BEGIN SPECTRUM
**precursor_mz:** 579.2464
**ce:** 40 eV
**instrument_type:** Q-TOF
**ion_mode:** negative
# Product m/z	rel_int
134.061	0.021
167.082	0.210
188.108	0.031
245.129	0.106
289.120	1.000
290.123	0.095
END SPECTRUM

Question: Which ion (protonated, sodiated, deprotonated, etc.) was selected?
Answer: [2M-H]-
Question: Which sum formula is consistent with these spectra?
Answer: C15H18N2O4
Question: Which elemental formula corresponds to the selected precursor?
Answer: C30H35N4O8-
Question: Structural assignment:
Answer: CNC(=O)C1CCCCN1C(=O)c1ccc(C(=O)O)cc1
Question: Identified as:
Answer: 4-[2-(methylcarbamoyl)piperidine-1-carbonyl]benzoic acid
